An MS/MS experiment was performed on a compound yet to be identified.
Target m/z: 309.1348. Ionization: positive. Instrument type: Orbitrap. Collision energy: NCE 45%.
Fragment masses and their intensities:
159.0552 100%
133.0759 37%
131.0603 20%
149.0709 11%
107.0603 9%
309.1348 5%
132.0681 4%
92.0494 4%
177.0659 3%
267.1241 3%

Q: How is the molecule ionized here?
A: [M+H]+
Q: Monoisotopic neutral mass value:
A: 308.1273
Q: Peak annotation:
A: 177.0659 C9H9N2O2+; 159.0552 C9H7N2O+; 149.0709 C8H9N2O+; 133.0759 C8H9N2+; 132.0681 C8H8N2+; 131.0603 C8H7N2+; 107.0603 C6H7N2+; 92.0494 C6H6N+
Q: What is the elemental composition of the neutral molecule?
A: C17H16N4O2
Q: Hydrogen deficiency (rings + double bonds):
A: 12
Q: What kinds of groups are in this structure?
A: amide, benzene ring, imidazole
Q: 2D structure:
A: n1(C)cnc2cccc(C(=O)Nc3ccc(NC(C)=O)cc3)c21
